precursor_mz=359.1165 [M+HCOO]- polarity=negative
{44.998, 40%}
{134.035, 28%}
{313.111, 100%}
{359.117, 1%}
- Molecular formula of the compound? C16H15FN4O2
- Assigned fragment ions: 313.111 C16H14FN4O2-; 134.035 C6H4N3O-
- Substructure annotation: amide; benzene ring; pyrazole; aryl fluoride
- Output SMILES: O=C(CCn1ccn2nccc2c1=O)NCc1ccc(F)cc1
- MS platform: Orbitrap ID-X
- CE: 15% (normalized)
